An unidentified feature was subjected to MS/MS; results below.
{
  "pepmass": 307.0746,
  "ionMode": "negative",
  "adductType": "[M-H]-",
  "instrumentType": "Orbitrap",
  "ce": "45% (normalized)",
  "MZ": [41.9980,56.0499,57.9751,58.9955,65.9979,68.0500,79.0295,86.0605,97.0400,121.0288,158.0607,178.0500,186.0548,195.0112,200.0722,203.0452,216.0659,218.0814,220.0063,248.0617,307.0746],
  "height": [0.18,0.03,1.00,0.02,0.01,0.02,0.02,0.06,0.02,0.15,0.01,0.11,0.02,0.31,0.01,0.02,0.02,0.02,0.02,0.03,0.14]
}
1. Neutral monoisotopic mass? 308.0831
2. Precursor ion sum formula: C14H15N2O4S-
3. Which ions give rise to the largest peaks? 178.0500 C9H8NO3-, 121.0288 C7H5O2-, 86.0605 C4H8NO-, 57.9751 CNS-, 41.9980 CNO-
4. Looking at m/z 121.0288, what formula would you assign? C7H5O2-
5. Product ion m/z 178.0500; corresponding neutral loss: C5H7NOS
6. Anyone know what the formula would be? C14H16N2O4S
7. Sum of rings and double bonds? 8
8. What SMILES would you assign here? COC(=O)c1cccc(C(=O)NC(=S)N2CCOCC2)c1
